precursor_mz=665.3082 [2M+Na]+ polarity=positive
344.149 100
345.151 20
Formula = C18H19N5O
Instrument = Bruker timsTOF Pro 2
Collision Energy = 20/40/60 eV combined
Ccs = 262.3
